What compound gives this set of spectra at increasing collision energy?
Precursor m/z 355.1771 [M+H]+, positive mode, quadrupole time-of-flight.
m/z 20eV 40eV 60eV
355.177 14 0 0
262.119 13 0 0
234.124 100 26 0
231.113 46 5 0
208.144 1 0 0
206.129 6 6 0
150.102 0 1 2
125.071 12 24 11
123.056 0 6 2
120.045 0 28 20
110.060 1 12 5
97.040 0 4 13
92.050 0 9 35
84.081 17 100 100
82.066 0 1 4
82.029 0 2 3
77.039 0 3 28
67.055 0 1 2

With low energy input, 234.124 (C12H16N3O2+) is the prominent product ion; with high energy input, 84.081 (C5H10N+) is.
Formula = C19H22N4O3
Name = 2-[2-(5-cyclobutyl-1,3,4-oxadiazol-2-yl)piperidin-1-yl]-2-oxo-N-phenylacetamide
Smiles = O=C(Nc1ccccc1)C(=O)N1CCCCC1c1nnc(C2CCC2)o1
